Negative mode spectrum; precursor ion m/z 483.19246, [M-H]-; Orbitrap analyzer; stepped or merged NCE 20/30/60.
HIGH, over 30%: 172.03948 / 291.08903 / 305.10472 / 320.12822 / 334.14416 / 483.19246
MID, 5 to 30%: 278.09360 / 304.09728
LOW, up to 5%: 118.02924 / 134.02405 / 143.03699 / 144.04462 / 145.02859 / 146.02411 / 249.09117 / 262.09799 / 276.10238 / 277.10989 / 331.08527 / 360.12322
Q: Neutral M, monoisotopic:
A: 484.1998
Q: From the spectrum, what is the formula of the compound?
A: C29H28N2O5
Q: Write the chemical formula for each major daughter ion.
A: 334.14416 C21H20NO3-, 320.12822 C20H18NO3-, 305.10472 C19H15NO3-, 304.09728 C19H14NO3-, 291.08903 C18H13NO3-
Q: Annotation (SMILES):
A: CCc1ccc(C(=O)c2cn(CC(=O)Nc3ccccc3OC)c3ccc(OCC)cc3c2=O)cc1
